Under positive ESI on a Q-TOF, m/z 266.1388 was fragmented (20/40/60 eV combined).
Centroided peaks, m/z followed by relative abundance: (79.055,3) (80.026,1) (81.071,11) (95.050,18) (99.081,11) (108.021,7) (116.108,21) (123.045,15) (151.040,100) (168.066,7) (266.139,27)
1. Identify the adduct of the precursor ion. [M+H]+
2. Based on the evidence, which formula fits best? C14H19NO4
3. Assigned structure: COc1ccc(O)c(C(=O)NC2CCCOCC2)c1
